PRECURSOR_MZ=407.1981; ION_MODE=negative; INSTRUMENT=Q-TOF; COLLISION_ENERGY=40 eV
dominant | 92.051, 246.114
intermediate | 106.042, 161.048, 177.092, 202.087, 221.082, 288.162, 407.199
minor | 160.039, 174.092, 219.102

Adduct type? [M-H]-
Q: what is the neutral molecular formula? C24H28N2O4
Assigned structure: O=C(Nc1ccccc1)C1CCN(C(=O)c2ccc(OCC3CCCO3)cc2)CC1
What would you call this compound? 1-{4-[(oxolan-2-yl)methoxy]benzoyl}-N-phenylpiperidine-4-carboxamide
